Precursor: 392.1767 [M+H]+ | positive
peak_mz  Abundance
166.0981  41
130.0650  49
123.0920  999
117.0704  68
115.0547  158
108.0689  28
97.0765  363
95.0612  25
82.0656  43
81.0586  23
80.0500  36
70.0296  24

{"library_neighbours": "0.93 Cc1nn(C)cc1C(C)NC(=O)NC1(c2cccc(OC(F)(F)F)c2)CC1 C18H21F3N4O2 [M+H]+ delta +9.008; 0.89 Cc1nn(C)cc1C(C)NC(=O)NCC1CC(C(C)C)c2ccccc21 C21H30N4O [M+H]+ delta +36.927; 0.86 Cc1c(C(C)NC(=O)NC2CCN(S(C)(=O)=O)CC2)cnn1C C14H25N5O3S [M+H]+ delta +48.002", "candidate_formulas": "C16H27F5NO2P (-1.4 ppm), C10H21F4N9O3 (-2.4 ppm), C18H31ClNO4P (+3.8 ppm), C18H25N5O3S (+4.1 ppm); 96 CHNOPSFCl formulas within 10 ppm", "formula": "C18H25N5O3S", "precursor_ion": "C18H26N5O3S+", "fragments": "123.0920 C7H11N2+, 115.0547 C9H7+, 97.0765 C5H9N2+", "smiles": "CNS(=O)(=O)c1cccc2c1CCN(C(=O)NC(C)c1cnn(C)c1C)C2", "instrument": "Bruker timsTOF Pro 2", "collision_energy": "60 eV"}
